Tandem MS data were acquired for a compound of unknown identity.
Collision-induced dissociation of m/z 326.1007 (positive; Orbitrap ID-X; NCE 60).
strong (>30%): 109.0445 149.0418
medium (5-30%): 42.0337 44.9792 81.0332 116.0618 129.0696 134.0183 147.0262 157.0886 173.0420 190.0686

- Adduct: [M+H-H2O]+
- Which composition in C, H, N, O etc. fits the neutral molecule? C19H18FNO2S
- Structural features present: amide; alcohol; benzene ring; thiophene; aryl fluoride
- Candidate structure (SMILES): CC(O)(CNC(=O)Cc1ccc(F)cc1)c1cc2ccccc2s1
